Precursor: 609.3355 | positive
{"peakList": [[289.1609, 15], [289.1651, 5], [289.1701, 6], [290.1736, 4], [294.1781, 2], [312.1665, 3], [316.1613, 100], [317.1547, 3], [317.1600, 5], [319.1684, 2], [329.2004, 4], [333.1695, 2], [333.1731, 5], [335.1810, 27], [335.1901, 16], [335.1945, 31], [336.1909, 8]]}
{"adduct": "[2M+Na]+", "neutral_mass": "293.1739", "formula": "C15H23N3O3", "instrument": "Bruker timsTOF Pro 2", "collision_energy": "40 eV", "ccs": "256.5"}
